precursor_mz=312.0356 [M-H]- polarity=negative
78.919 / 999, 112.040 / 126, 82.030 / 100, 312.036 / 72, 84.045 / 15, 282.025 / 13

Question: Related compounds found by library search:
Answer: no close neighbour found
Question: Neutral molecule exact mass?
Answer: 313.0426
Question: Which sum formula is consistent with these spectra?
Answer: C12H16BrN3O2
Question: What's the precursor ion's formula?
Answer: C12H15BrN3O2-
Question: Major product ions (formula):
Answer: 112.040 C5H6NO2-; 82.030 C4H4NO-; 78.919 Br-
Question: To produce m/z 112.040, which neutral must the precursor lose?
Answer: C7H9BrN2
Question: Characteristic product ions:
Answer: 78.919 = bromide
Question: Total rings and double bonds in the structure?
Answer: 6
Question: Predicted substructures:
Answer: amide, alcohol, pyrimidine, aryl bromide
Question: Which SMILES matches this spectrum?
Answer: C=CC(CO)NC(=O)c1nc(C(C)C)ncc1Br
Question: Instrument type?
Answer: Bruker timsTOF Pro 2
Question: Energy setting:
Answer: 20/40/60 eV combined
Question: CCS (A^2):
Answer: 165.1
